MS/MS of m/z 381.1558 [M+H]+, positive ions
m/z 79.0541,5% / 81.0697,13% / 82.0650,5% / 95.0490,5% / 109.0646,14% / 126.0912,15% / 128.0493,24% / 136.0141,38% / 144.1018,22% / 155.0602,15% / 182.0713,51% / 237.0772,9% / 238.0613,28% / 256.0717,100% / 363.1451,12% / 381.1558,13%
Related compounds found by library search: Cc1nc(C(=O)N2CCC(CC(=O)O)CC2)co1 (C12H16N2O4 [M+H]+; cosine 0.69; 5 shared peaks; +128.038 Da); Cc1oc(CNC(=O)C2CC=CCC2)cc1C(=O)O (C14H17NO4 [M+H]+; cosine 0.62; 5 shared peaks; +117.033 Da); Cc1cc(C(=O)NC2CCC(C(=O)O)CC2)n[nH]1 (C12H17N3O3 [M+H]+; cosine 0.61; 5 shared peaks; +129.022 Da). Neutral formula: C20H20N4O4. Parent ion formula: C20H21N4O4+. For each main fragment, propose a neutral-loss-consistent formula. 238.0613 C13H8N3O2+; 182.0713 C11H8N3+; 144.1018 C7H14NO2+. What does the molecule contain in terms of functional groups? carboxylic acid; amide; benzene ring; pyrazole; pyrimidine. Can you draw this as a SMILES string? O=C(NC1CCCCC1C(=O)O)c1c[nH]n2c(=O)cc(-c3ccccc3)nc12. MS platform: Orbitrap ID-X, MSn scans merged into one pseudo-MS2. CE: merged NCE 20/30/40/60.
